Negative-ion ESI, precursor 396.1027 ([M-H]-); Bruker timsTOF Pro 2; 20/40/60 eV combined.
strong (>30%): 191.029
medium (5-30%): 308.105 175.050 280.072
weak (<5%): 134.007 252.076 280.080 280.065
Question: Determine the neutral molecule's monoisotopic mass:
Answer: 397.1096
Question: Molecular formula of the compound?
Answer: C20H19N3O4S
Question: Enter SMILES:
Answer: c12ccccc1nc(SC(C)C(=O)Nc1ccc3c(c1)OCCO3)n(C)c2=O
Question: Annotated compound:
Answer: N-(2,3-dihydro-1,4-benzodioxin-6-yl)-2-[(3-methyl-4-oxo-3,4-dihydroquinazolin-2-yl)sulfanyl]propanamide
